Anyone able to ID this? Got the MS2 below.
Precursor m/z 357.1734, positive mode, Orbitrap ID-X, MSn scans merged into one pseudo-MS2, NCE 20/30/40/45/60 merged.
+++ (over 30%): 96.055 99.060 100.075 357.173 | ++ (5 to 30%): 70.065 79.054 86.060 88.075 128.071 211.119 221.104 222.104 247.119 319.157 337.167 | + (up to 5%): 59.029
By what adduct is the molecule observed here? [M+H]+. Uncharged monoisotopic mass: 356.1660. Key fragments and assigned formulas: 100.075 C5H10NO+, 99.060 C6H8F+, 96.055 C4H6N3+. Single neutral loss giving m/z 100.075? C11H13F2N3O2. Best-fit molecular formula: C16H22F2N4O3. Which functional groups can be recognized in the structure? amide; morpholine; pyrazole. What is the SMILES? O=C(Nc1ccn(CC(=O)N2CCOCC2)n1)C1CCC(F)(F)CC1.
